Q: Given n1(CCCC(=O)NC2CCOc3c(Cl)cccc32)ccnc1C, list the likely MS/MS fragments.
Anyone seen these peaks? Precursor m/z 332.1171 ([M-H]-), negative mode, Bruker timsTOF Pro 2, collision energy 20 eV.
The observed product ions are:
- strong (above 30% of base peak): 81.0468 [C4H5N2-], 154.0074 [C7H5ClNO-], 304.0865 [C15H15ClN3O2-], 332.1181 [C17H19ClN3O2-]
- medium (5-30%): 182.0378 [C9H9ClNO-], 250.0654 [C13H13ClNO2-]
- weak (below 5%): 126.9949 [C6H4ClO-]
